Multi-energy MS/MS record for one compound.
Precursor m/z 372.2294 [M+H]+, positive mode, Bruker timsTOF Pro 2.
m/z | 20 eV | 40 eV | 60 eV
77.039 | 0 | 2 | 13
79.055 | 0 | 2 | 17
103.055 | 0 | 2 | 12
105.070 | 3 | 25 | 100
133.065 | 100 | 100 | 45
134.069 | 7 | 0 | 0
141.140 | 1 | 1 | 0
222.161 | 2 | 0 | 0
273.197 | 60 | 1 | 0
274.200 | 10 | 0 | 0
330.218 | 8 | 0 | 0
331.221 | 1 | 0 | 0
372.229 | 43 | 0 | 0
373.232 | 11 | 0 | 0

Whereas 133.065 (C9H9O+) is the most intense fragment under gentle conditions, 105.070 (C8H9+) prevails under harsh ones.
Fragments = 273.197 C17H25N2O+, 133.065 C9H9O+, 105.070 C8H9+, 103.055 C8H7+, 79.055 C6H7+, 77.039 C6H5+
Formula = C21H29N3O3
Smiles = CC(=O)NCC(=O)N1CCCC2CN(C(=O)c3cccc(C)c3C)CCC21
